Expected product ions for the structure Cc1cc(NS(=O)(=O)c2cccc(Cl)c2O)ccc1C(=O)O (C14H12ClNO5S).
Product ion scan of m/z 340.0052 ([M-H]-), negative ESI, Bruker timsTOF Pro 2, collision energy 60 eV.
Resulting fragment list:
+++ [> 30 %]	106.0664 [C7H8N-], 125.9880, 126.9965 [C6H4ClO-], 141.9829
+ [≤ 5 %]	91.0190 [C6H3O-], 104.0489 [C7H6N-], 105.0575, 105.0599 [C7H7N-], 149.0488 [C8H7NO2-]
